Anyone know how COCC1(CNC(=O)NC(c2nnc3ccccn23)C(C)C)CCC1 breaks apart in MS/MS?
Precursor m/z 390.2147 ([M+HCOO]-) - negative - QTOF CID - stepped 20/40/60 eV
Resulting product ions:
MZ, int, assignment
118.0407, 35, C6H4N3-
172.0391, 3, 
189.1134, 3, 
225.1606, 12, C12H21N2O2-
344.2085, 100, C18H26N5O2-
Ion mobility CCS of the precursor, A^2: 206.8
